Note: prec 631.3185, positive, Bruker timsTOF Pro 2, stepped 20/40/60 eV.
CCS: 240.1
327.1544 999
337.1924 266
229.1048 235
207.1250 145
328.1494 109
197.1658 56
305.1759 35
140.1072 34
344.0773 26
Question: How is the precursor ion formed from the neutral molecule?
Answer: [2M+Na]+
Question: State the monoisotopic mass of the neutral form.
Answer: 304.1648
Question: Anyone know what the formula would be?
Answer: C14H20N6O2
Question: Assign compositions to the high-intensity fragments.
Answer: 327.1544 C14H20N6NaO2+; 207.1250 C10H15N4O+
Question: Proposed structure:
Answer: CCc1noc(C(C)N2CCN(c3cnn(C)c3)C(=O)C2)n1
